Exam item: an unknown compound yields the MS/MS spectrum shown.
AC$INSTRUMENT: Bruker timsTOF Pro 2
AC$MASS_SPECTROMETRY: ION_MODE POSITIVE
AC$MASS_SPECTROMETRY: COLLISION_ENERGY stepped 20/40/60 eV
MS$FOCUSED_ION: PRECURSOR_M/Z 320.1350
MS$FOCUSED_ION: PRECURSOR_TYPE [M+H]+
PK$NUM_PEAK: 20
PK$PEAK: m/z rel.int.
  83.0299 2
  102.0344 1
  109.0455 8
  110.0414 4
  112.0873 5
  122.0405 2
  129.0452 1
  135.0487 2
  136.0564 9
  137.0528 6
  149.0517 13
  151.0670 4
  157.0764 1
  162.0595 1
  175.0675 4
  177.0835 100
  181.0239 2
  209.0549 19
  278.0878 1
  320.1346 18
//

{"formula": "C15H18FN5S", "smiles": "CCn1c(CSc2nncn2C(C)C)nc2c(F)cccc21"}
